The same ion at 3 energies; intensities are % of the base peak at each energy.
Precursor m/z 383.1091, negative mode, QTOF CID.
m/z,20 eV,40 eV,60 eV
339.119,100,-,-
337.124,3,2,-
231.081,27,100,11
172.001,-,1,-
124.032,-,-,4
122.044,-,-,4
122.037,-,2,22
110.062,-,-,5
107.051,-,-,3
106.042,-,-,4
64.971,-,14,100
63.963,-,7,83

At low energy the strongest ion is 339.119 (C16H20FN2O3S-), but at high energy 64.971 (HO2S-) outgrows it.
ADDUCT: [M-H]-
FRAGMENTS: 339.119 C16H20FN2O3S-, 64.971 HO2S-, 63.963 O2S-
FORMULA: C17H21FN2O5S
NAME: 2-fluoro-5-methyl-3-({2-methyl-1-oxo-2,8-diazaspiro[4.5]decan-8-yl}sulfonyl)benzoic acid
SMILES: c1c(C)cc(S(=O)(=O)N2CCC3(CCN(C)C3=O)CC2)c(F)c1C(=O)O
